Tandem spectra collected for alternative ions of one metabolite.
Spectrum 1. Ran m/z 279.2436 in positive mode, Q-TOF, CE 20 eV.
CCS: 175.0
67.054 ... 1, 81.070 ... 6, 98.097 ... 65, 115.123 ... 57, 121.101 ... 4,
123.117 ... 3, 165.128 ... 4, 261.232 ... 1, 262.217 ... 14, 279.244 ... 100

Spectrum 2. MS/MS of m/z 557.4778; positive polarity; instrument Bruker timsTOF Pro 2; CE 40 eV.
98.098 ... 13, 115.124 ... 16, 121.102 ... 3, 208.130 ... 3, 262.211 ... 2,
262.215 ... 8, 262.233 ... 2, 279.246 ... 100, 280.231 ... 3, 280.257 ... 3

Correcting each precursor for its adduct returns 278.2363 from 279.2436 as [M+H]+; 278.2353 from 557.4778 as [2M+H]+.
Formula: C17H30N2O
Fragments: from the [2M+H]+ precursor, 279.246 C17H31N2O+; 121.102 C9H13+; 115.124 C6H15N2+; 98.098 C6H12N+
Smiles: CC1CCN(C(=O)CC(C2CCC2)C2CCC2)CC1N
